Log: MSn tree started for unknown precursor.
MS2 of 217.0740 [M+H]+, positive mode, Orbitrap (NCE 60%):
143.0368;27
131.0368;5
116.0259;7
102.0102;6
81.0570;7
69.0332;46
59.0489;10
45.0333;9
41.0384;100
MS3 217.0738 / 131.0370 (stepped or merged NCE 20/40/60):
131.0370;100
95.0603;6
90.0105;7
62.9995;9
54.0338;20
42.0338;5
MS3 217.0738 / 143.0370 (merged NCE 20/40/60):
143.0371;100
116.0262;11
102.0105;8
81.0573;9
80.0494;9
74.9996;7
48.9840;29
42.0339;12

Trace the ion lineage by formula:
C9H14ClN2O2+, minus C4H6O2 gives C5H8ClN2+
C9H14ClN2O2+, minus C3H6O2 gives C6H8ClN2+
Formula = C9H13ClN2O2
Smiles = Cc1nn(CC(C)C(=O)O)c(C)c1Cl
